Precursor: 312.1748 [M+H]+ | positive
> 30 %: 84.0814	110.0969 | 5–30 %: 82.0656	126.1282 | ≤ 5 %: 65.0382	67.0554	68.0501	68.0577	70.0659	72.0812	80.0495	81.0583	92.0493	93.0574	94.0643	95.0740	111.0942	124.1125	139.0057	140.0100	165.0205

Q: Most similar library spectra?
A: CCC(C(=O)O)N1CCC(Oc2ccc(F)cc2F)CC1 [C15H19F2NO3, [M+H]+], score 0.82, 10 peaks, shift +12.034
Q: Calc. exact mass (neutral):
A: 311.1667
Q: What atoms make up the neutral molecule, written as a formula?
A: C15H25N3O2S
Q: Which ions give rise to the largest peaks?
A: 126.1282 C8H16N+, 110.0969 C7H12N+, 84.0814 C5H10N+, 82.0656 C5H8N+, 80.0495 C5H6N+
Q: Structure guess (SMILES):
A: c1nccc(C)c1S(=O)(=O)N(C)C1CCN(C(C)C)CC1
Q: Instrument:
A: Bruker timsTOF Pro 2
Q: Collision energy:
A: 60 eV
Q: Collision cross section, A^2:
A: 169.2
